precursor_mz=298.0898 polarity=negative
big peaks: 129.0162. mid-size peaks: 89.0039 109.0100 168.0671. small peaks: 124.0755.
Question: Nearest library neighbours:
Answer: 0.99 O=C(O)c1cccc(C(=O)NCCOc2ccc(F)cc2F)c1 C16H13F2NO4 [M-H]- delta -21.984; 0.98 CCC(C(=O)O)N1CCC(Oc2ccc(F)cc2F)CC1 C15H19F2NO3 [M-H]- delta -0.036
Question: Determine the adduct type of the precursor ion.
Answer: [M-H]-
Question: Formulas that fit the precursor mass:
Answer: C14H15F2NO4 (+0.5 ppm), C17H17NO2S (-3.1 ppm), C17H14FNO3 (+4.4 ppm), C11H15FN5O2P (+7.8 ppm); 38 CHNOPSFCl formulas within 10 ppm
Question: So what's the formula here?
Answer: C14H15F2NO4
Question: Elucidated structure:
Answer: c1(F)ccc(OCC(C)NC(=O)C2CC2C(=O)O)c(F)c1
Question: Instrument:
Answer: Bruker timsTOF Pro 2
Question: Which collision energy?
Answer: 20/40/60 eV combined
Question: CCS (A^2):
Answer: 167.1
